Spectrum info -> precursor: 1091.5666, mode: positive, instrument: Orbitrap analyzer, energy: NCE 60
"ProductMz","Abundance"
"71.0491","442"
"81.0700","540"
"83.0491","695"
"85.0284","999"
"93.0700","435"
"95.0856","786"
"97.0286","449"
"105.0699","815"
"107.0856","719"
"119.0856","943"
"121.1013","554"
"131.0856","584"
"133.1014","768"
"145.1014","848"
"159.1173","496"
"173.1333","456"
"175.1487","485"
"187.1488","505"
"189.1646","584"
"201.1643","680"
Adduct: [M+H]+
Formula: C53H86O23
Precursor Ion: C53H87O23+
Fragments: 97.0286 C5H5O2+, 85.0284 C4H5O2+, 81.0700 C6H9+
Class: Lipids and lipid-like molecules / Prenol lipids
Np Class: Terpenoids; Triterpenoids
Name: Polygalasaponin F
Smiles: CC1OC(OC2C(OC(=O)C34CCC(C)(C)CC3C3=CCC5C6(C)CC(O)C(OC7OC(CO)C(O)C(O)C7O)C(C)(CO)C6CCC5(C)C3(C)CC4)OC(CO)C(O)C2O)C(O)C(O)C1OC1OCC(O)C(O)C1O
Main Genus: Polygala
